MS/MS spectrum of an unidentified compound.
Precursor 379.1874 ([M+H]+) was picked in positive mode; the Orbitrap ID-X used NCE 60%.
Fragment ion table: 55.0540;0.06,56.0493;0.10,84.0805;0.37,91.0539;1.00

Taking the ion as [M+H]+, the neutral mass is 379.1874 - 1.0073 = 378.1801 Da.
Of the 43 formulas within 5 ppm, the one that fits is C20H22N6O2 (-0.8 ppm, RDBE 13).
Candidate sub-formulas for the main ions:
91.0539 C7H7+, loss of C13H16N6O2; benzyl/tropylium
84.0805 C5H10N+, loss of C15H13N5O2; tetrahydropyridinium (piperidine type)
56.0493 C3H6N+, loss of C17H17N5O2
55.0540 C4H7+, loss of C16H16N6O2
Annotation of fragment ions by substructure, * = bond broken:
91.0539 *Cc1ccccc1
84.0805 *C1CCN(*)CC1
The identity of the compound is O=C(Nc1cccn(Cc2ccccc2)c1=O)N1CCC(n2ccnn2)CC1, formula C20H22N6O2.
